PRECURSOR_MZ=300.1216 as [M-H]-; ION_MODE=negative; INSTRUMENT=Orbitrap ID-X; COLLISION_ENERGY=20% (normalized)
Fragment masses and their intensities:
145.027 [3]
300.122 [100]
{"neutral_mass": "301.1290", "formula": "C15H18F3NO2", "precursor_ion": "C15H17F3NO2-", "groups": "amide, benzene ring, trifluoromethyl", "name": "N-[(4-methyloxan-4-yl)methyl]-3-(trifluoromethyl)benzamide", "smiles": "CC1(CNC(=O)c2cccc(C(F)(F)F)c2)CCOCC1"}
